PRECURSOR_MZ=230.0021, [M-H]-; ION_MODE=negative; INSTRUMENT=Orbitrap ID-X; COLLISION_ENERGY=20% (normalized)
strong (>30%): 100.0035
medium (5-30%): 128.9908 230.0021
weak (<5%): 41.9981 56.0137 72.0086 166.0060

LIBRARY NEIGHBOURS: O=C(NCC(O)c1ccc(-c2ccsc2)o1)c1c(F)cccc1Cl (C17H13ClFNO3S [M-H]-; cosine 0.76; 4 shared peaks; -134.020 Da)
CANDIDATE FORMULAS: C9H7ClFNO3 (-2.0 ppm), C11H6NO3P (+3.7 ppm), C10H5N3O2S (-3.8 ppm); 10 CHNOPSFCl formulas within 5 ppm
FORMULA: C9H7ClFNO3
FRAGMENTS: 128.9908 C6H3ClF-, 100.0035 C3H2NO3-, 41.9981 CNO-
GROUPS: carboxylic acid, amide, benzene ring, aryl fluoride, aryl chloride
SMILES: O=C(O)CNC(=O)c1c(F)cccc1Cl
